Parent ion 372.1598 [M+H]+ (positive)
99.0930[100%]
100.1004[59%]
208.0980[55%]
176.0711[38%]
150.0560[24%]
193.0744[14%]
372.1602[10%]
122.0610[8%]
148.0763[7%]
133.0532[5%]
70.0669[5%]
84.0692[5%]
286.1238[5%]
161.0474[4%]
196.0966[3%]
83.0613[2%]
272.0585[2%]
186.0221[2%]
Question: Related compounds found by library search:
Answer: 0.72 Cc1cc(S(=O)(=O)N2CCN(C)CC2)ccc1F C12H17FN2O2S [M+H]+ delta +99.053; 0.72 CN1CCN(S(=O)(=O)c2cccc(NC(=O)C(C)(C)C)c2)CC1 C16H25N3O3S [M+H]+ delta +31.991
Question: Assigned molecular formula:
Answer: C16H25N3O5S
Question: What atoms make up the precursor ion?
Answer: C16H26N3O5S+
Question: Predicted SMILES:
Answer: c1(OC)ccc(S(=O)(=O)N2CCN(C)CC2)cc1NC(=O)C(C)OC
Question: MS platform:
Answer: Bruker timsTOF Pro 2
Question: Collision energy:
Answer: 40 eV
Question: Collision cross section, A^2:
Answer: 184.2
